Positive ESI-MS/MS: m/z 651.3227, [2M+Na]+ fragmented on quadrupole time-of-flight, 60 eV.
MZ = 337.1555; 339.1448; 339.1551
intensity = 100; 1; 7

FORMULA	C15H26N2O3S
FRAGMENTS	337.1555 C15H26N2NaO3S+
